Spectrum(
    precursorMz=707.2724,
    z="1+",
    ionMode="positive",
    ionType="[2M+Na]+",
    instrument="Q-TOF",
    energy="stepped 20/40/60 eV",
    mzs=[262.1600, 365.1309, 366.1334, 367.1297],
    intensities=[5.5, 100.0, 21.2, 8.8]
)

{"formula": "C16H23FN2O3S", "precursor_ion": "C32H46F2N4NaO6S2+"}
